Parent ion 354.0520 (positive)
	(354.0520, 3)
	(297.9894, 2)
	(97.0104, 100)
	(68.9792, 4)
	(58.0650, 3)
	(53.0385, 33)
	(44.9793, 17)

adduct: [M+H]+
formula: C16H20BrNOS
precursor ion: C16H21BrNOS+
fragments: 97.0104 C5H5S+, 53.0385 C4H5+
smiles: CC(C)(C)NCc1cc(Br)ccc1OCc1cccs1
instrument: Orbitrap ID-X, MSn scans merged into one pseudo-MS2
collision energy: merged NCE 20/30/40/60
